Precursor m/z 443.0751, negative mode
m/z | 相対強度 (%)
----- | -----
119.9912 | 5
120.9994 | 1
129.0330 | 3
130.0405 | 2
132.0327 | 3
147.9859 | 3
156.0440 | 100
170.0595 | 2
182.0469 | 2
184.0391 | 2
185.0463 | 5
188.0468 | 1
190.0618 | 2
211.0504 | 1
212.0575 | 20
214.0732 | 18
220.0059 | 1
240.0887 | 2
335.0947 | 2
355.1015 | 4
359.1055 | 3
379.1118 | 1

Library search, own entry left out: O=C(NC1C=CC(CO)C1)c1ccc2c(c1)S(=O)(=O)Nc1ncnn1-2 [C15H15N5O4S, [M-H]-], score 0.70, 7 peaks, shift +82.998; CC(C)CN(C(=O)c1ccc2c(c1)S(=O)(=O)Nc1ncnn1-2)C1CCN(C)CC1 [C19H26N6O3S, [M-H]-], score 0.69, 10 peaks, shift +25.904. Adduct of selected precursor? [M-H]-. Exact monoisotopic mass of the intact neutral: 444.0828. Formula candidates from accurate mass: C16H15F3N6O4S (-0.9 ppm), C12H17ClF3N8O3P (+4.9 ppm), C17H19ClF5N2O2P (+7.0 ppm); 360 CHNOPSFCl formulas within 10 ppm. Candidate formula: C16H15F3N6O4S. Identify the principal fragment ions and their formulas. 214.0732 C10H8N5O-; 212.0575 C10H6N5O-. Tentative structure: CN(C(=O)c1ccc2c(c1)S(=O)(=O)Nc1ncnn1-2)C1CCN(CC(F)(F)F)C1=O. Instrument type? Bruker timsTOF Pro 2. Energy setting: 60 eV. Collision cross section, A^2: 196.0.
